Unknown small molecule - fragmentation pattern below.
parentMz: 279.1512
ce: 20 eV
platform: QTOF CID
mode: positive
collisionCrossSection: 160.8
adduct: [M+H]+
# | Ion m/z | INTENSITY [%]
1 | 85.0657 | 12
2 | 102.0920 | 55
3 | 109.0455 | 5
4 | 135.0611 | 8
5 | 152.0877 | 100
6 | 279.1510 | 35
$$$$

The [M+H]+ assignment implies a neutral mass of 279.1512 - 1.0073 = 278.1439 Da.
Mass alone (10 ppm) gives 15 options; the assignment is C15H19FN2O2, error +3.1 ppm, RDBE 7.
The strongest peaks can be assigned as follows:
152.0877 C9H11FN+, loss of C6H9NO2
135.0611 C9H8F+, loss of C6H12N2O2
109.0455 C7H6F+, loss of C8H14N2O2; fluorobenzyl
102.0920 C5H12NO+, loss of C10H8FNO
85.0657 C5H9O+, loss of C10H11FN2O
Bond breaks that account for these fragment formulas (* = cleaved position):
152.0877 *NC1CC1c1ccccc1F
135.0611 *C1CC1c1ccccc1F
109.0455 *C(*)c1ccccc1F
102.0920 *NC1CCCOC1
Conclusion: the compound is O1CCCC(NC(=O)NC2CC2c2ccccc2F)C1, formula C15H19FN2O2.
